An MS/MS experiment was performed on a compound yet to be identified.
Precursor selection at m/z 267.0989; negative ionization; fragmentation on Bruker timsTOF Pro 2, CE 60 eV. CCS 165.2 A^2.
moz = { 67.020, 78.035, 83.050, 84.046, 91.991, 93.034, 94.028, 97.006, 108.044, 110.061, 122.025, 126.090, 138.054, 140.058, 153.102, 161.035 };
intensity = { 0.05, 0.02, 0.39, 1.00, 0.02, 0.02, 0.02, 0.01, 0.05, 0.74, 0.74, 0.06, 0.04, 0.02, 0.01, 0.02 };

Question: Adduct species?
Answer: [M-H]-
Question: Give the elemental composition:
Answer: C12H16N2O5
Question: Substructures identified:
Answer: carboxylic acid; amide; imide
Question: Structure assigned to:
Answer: 1-{[2,5-dioxo-1-(propan-2-yl)pyrrolidin-3-yl]carbamoyl}cyclopropane-1-carboxylic acid
Question: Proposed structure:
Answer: CC(C)N1C(=O)CC(NC(=O)C2(C(=O)O)CC2)C1=O
